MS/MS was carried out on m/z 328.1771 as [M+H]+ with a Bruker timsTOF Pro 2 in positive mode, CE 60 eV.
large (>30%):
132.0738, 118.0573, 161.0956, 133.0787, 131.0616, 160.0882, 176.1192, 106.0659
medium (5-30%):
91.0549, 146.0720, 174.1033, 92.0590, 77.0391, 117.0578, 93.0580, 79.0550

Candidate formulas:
C17H21N5O2 (+0.9 ppm), C14H27F2NO3S (+5.7 ppm), C17H26FNO2S (+9.2 ppm); 29 CHNOPSFCl formulas within 10 ppm
What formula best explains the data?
C17H21N5O2
Functional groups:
amide; pyrrolidine
Which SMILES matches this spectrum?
CN(C)c1ccc(C2CCCN2C(=O)c2ncoc2C2CC2)nn1
